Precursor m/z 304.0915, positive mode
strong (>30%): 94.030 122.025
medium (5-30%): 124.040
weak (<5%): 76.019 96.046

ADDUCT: [M+H]+
CANDIDATE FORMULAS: C17H18ClNS (-2.1 ppm), C12H12F3N3O3 (+3.8 ppm), C20H14ClN (+9.1 ppm); 49 CHNOPSFCl formulas within 10 ppm
FORMULA: C12H12F3N3O3
SMILES: NC(=O)C1CN(C(=O)c2cncc(O)c2)CC1C(F)(F)F
INSTRUMENT: Bruker timsTOF Pro 2
COLLISION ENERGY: 40 eV
